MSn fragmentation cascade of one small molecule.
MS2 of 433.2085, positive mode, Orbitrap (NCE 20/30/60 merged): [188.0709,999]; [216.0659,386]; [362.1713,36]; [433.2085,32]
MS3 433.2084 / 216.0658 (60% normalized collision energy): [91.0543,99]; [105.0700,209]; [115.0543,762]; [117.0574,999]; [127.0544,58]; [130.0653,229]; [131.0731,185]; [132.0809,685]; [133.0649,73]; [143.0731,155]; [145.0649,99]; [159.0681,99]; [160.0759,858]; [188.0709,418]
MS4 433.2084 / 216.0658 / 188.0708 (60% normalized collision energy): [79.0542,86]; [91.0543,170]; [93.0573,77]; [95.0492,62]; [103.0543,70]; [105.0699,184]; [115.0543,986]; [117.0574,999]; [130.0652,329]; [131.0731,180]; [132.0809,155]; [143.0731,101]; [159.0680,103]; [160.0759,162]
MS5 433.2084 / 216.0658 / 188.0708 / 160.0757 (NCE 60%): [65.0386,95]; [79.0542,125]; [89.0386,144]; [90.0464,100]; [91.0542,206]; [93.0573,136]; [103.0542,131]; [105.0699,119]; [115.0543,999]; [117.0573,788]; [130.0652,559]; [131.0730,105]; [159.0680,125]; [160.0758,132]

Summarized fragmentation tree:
C21H29N4O6+, minus C9H19N3O3 gives C12H10NO3+, minus CO gives C11H10NO2+, minus CO gives C10H10NO+
Q: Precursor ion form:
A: [M+H]+
Q: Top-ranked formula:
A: C21H28N4O6
Q: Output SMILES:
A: Cc1c(CC(=O)NCCCCC(NC(=O)C(C)N)C(=O)O)c(=O)oc2cc(N)ccc12
Q: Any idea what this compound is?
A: D-Ala-Lys-AMCA
